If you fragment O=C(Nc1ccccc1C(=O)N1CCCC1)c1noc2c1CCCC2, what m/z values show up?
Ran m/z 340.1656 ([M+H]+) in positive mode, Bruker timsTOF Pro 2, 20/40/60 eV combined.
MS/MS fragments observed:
m/z  Abundance  ion
269.0928  999  C15H13N2O3+
72.0808  591  C4H10N+
146.0243  279  C8H4NO2+
90.0339  111  C6H4N+
148.0397  97  C8H6NO2+
120.0448  81  C7H6NO+
223.0871  65  C14H11N2O+
197.0721  62  C12H9N2O+
213.1031  45  C13H13N2O+
122.0602  39  C7H8NO+
196.0760  39
94.0653  38  C6H8N+
77.0387  37  C6H5+
92.0495  34  C6H6N+
185.0714  28  C11H9N2O+
198.0816  24
168.0800  21
130.0292  21  C8H4NO+
241.0971  21  C14H13N2O2+
Ion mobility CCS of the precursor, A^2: 183.3
